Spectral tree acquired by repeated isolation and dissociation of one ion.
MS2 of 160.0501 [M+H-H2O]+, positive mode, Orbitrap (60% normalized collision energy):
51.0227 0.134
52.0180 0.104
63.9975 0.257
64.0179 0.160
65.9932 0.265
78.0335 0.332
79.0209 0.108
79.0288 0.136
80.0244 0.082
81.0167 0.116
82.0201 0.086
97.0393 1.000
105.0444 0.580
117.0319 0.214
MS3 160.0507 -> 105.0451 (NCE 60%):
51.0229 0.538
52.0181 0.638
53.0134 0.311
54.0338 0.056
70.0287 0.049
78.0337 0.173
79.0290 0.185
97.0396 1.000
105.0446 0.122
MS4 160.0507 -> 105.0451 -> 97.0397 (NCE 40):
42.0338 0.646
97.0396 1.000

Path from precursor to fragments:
C8H6N3O+ -(C2HNO)-> C6H5N2+
Formula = C8H7N3O2
Smiles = Cc1nn2cccnc2c1C(=O)O
Name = 2-methylpyrazolo[1,5-a]pyrimidine-3-carboxylic acid
